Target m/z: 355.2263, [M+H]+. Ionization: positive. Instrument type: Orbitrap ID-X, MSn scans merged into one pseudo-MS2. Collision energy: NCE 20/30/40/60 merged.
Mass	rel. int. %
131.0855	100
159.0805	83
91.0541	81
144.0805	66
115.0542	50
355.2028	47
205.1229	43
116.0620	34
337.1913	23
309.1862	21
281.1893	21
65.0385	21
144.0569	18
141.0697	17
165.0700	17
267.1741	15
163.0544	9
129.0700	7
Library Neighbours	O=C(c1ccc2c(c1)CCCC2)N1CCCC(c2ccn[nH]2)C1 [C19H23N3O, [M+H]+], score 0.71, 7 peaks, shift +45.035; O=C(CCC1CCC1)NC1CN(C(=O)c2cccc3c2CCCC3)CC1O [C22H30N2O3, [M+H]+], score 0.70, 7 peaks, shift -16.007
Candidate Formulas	C23H30O3 (-1.3 ppm), C17H31N4O2P (+1.6 ppm), C15H32ClFN4O2 (-2.1 ppm); 17 CHNOPSFCl formulas within 5 ppm
Formula	C23H30O3
Fragments	205.1229 C13H17O2+, 159.0805 C11H11O+, 131.0855 C10H11+, 115.0542 C9H7+, 91.0541 C7H7+
Smiles	CCOC(=O)C=C(C)C=CC=C(C)C=Cc1c(C)cc(OC)c(C)c1C
Name	etretinate
